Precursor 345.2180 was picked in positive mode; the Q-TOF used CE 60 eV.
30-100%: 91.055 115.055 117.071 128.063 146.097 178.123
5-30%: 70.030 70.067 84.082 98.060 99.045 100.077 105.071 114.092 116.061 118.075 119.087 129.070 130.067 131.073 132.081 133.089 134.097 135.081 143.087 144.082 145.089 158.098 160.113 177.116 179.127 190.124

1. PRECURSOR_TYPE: [M+H]+
2. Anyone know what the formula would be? C20H28N2O3
3. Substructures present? amide; tertiary amine; benzene ring; morpholine
4. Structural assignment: CC1(c2ccccc2)CN(C(=O)C2CN(C3CCOCC3)C2)CCO1
